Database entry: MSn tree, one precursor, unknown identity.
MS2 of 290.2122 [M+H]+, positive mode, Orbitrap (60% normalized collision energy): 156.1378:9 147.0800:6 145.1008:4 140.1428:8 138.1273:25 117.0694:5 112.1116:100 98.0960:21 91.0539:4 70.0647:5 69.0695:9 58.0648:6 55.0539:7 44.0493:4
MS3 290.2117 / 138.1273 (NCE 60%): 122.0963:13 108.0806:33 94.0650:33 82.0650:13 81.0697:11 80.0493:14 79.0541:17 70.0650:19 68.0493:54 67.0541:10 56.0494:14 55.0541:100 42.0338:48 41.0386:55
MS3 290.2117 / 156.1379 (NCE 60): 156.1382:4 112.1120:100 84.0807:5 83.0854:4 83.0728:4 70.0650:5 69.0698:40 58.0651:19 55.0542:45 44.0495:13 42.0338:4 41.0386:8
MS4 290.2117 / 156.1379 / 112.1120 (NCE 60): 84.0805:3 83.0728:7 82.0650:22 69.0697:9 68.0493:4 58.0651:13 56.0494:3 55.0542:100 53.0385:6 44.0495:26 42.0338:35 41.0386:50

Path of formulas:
C18H28NO2+, minus C9H12O2 gives C9H16N+
C18H28NO2+, minus C9H10O gives C9H18NO+, minus C2H4O gives C7H14N+
Composition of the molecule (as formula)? C18H27NO2
SMILES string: CC1CCCN(CC(O)COc2ccc3c(c2)CCC3)C1
